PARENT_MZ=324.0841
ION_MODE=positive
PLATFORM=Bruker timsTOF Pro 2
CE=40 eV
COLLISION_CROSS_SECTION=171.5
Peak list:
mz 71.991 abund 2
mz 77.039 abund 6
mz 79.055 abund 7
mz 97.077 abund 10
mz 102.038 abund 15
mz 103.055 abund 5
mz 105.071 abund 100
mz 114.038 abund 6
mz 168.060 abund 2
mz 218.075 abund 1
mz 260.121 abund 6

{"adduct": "[M+H]+", "neutral_mass": "323.0762", "precursor_ion": "C14H18N3O2S2+", "fragments": "105.071 C8H9+, 103.055 C8H7+, 79.055 C6H7+, 77.039 C6H5+", "diagnostic_ions": "77.039 = phenyl", "formula": "C14H17N3O2S2", "rdbe": "8", "groups": "aniline nitrogen, benzene ring, pyrrolidine", "smiles": "Cc1cccc(CS(=O)(=O)c2nnc(N3CCCC3)s2)c1"}
